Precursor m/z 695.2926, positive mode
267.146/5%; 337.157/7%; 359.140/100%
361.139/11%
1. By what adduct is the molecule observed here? [2M+Na]+
2. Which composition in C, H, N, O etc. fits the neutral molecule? C17H24N2O3S
3. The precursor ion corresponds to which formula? C34H48N4NaO6S2+
4. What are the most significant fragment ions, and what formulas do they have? 267.146 C15H20N2NaO+
5. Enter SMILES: CC1(c2ccccc2)CCN(C(=O)CN2CCCS2(=O)=O)CC1
6. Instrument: Bruker timsTOF Pro 2
7. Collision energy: 60 eV
8. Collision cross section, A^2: 256.6
